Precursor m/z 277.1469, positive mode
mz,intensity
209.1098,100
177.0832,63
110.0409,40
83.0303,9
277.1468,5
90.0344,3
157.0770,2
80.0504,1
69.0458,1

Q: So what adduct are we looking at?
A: [M+H]+
Q: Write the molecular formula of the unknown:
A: C14H17FN4O
Q: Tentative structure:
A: COC1CC(c2ncc[nH]2)N(Cc2ccncc2F)C1
Q: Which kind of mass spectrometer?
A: Bruker timsTOF Pro 2
Q: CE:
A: stepped 20/40/60 eV
Q: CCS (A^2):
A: 160.2
